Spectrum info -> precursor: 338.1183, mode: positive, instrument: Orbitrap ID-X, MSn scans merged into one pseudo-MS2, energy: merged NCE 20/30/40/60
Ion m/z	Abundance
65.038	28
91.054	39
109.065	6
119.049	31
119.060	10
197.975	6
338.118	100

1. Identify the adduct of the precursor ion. [M+Na]+
2. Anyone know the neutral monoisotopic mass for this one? 315.1293
3. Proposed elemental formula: C18H21NO2S
4. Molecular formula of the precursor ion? C18H21NNaO2S+
5. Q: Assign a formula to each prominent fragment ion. 119.049 C8H7O+; 109.065 C7H9O+; 91.054 C7H7+; 65.038 C5H5+
6. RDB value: 9
7. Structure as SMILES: Cc1ccccc1OCC(=O)N1CCC(c2ccsc2)CC1
